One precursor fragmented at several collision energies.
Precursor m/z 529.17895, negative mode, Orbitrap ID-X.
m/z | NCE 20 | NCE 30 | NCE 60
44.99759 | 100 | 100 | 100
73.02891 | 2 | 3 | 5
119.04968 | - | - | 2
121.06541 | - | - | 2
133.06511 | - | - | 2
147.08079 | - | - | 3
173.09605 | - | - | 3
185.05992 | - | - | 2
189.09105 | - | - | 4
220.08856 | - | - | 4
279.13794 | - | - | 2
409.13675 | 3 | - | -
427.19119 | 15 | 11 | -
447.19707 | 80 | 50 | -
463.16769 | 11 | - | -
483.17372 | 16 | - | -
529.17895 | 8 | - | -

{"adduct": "[M+HCOO]-", "fragments": "483.17372 C25H30ClF2O5-; 463.16769 C25H29ClFO5-; 447.19707 C25H29F2O5-; 427.19119 C25H28FO5-; 44.99759 CHO2-", "formula": "C25H31ClF2O5", "name": "Halobetasol propionate", "smiles": "CCC(=O)OC1(C(=O)CCl)C(C)CC2C3CC(F)C4=CC(=O)C=CC4(C)C3(F)C(O)CC21C"}
